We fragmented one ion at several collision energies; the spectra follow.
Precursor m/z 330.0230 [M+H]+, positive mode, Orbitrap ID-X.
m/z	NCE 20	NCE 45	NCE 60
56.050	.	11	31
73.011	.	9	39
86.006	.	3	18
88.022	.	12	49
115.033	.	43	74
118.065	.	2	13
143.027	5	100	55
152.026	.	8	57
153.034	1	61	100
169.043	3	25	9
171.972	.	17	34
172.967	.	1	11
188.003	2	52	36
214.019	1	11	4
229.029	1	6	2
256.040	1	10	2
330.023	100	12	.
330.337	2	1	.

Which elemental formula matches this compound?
C13H13Cl2N3OS
Please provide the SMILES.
c1cc(N2CCN(C3=NC(=O)CS3)CC2)cc(Cl)c1Cl
